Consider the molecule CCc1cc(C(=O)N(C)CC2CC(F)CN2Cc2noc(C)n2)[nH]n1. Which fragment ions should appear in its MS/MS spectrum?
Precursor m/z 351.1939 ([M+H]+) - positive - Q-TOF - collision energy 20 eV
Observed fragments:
pic 351.1945 intensité 541 <C16H24FN6O2+>, pic 331.1887 intensité 21 <C16H23N6O2+>, pic 267.1620 intensité 1000 <C13H20FN4O+>, pic 247.1558 intensité 115 <C13H19N4O+>, pic 224.1196 intensité 325 <C11H15FN3O+>, pic 198.1040 intensité 470 <C9H13FN3O+>, pic 166.0980 intensité 50 <C8H12N3O+>, pic 156.0935 intensité 37 <C7H11FN3+>,
pic 123.0557 intensité 48 <C6H7N2O+>, pic 114.0717 intensité 55 <C6H9FN+>, pic 94.0656 intensité 98 <C6H8N+>
Ion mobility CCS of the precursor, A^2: 182.5
